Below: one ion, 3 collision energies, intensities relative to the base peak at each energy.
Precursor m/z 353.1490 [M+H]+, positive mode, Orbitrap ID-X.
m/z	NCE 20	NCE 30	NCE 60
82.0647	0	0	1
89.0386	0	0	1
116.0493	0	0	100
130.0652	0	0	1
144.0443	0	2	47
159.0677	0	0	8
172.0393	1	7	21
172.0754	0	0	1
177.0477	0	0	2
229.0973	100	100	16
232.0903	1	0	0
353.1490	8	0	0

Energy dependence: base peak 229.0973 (C13H13N2O2+) at low CE -> 116.0493 (C8H6N+) at high CE.
{"fragments": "229.0973 C13H13N2O2+, 172.0393 C10H6NO2+, 144.0443 C9H6NO+, 116.0493 C8H6N+", "formula": "C20H20N2O4", "smiles": "COc1ccccc1OCCN(C)C(=O)c1cc(=O)[nH]c2ccccc12"}
